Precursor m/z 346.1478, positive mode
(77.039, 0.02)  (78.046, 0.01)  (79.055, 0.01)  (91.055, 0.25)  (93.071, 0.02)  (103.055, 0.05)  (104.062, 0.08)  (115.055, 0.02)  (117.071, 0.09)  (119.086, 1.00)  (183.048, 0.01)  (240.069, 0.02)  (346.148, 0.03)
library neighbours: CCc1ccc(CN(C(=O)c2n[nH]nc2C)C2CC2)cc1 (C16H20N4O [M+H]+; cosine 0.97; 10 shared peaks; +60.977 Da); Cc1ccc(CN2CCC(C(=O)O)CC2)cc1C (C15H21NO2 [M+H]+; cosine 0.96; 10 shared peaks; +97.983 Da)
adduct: [M+H]+
formula: C19H23NO3S
fragments: 119.086 C9H11+, 117.071 C9H9+, 91.055 C7H7+
diagnostic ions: 91.055 = benzyl/tropylium
smiles: CCc1ccc(CNC(=O)Cc2cccc(S(=O)(=O)CC)c2)cc1
instrument: Bruker timsTOF Pro 2
collision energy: stepped 20/40/60 eV
ccs: 180.5
